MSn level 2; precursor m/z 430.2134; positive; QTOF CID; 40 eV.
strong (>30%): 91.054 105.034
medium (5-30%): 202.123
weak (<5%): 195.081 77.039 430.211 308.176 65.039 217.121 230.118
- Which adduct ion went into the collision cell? [M+H]+
- What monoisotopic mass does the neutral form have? 429.2052
- Elemental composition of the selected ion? C26H28N3O3+
- Fragment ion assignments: 202.123 C13H16NO+, 105.034 C7H5O+, 91.054 C7H7+
- Annotation, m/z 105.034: C7H5O+
- Loss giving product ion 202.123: C13H12N2O2
- Motif-indicating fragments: 105.034 = benzoyl; 91.054 = benzyl/tropylium; 77.039 = phenyl
- Which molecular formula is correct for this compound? C26H27N3O3
- Note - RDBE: 15
- Which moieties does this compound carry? amide, benzene ring, pyridine, piperidine
- What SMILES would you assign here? n1(Cc2ccccc2)cc(NC(=O)C2(C)CCCN(C(=O)c3ccccc3)C2)ccc1=O
- Putative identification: 1-benzoyl-N-(1-benzyl-6-oxo-1,6-dihydropyridin-3-yl)-3-methylpiperidine-3-carboxamide
